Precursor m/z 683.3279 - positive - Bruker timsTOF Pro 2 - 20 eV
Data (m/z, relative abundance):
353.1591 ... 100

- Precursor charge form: [2M+Na]+
- Identify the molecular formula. C17H22N4O3
